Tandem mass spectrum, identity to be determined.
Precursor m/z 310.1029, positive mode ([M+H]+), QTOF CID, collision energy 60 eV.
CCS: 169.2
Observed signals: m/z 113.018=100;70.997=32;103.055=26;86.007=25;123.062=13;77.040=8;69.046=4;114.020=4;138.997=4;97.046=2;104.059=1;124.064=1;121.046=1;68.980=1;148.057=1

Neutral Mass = 309.0947
Precursor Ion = C14H17FN3O2S+
Fragments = 123.062 C8H8F+; 69.046 C3H5N2+
Formula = C14H16FN3O2S
Smiles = COCc1csc(NC(=O)NCCc2ccccc2F)n1
Name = 1-[2-(2-fluorophenyl)ethyl]-3-[4-(methoxymethyl)-1,3-thiazol-2-yl]urea
